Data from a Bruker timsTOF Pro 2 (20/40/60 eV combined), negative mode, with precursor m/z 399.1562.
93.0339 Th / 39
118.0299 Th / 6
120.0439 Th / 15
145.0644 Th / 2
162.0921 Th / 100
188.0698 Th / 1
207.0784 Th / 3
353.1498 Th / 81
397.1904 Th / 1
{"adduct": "[M+HCOO]-", "candidate_formulas": "C20H22N2O4 (+0.1 ppm), C13H19F5N6 (-3.2 ppm), C18H27FN2S2 (-5.6 ppm), C14H27ClN2O6 (+6.3 ppm), C18H19FN6O (-6.9 ppm); 65 CHNOPSFCl formulas within 10 ppm", "formula": "C20H22N2O4", "fragments": "353.1498 C20H21N2O4-; 162.0921 C10H12NO-; 120.0439 C7H6NO-; 118.0299 C7H4NO-; 93.0339 C6H5O-", "neutral_losses": "CH2O2 (formic acid from the adduct) to 353.1498", "rdbe": "11", "smiles": "c1ccc2c(c1)C(NC(=O)NCc1cccc(C(=O)OC)c1)CC(C)O2"}
